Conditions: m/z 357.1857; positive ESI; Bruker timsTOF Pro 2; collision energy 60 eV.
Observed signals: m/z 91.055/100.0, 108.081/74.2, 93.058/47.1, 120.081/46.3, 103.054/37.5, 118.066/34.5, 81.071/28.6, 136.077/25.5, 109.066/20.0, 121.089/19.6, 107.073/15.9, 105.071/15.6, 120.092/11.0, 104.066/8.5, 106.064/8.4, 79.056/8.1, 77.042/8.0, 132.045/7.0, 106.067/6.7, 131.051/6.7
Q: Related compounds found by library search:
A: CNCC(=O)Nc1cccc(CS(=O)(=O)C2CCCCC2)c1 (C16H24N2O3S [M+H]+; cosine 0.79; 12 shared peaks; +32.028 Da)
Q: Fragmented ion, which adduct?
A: [M+NH4]+
Q: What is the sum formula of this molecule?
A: C17H25NO4S
Q: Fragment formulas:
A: 108.081 C7H10N+, 93.058 C6H7N+, 91.055 C7H7+
Q: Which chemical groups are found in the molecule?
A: amide; sulfone; benzene ring
Q: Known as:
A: N-{3-[(cyclohexanesulfonyl)methyl]phenyl}-2-ethoxyacetamide
Q: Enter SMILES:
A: C1(S(=O)(=O)Cc2cccc(NC(=O)COCC)c2)CCCCC1
